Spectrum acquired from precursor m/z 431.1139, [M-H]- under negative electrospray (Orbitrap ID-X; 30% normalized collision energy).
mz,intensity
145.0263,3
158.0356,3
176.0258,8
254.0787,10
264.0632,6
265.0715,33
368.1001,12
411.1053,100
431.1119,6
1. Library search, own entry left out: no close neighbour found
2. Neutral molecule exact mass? 432.1209
3. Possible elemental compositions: C21H16F4N4O2 (+0.6 ppm), C12H21N10O4PS (+1.4 ppm), C15H22Cl2F4N6 (-1.7 ppm); 133 CHNOPSFCl formulas within 5 ppm
4. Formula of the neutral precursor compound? C21H16F4N4O2
5. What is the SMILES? CC1=C(C(=O)Nc2cc3cn[nH]c3cc2F)C(c2ccc(C(F)(F)F)cc2)CC(=O)N1
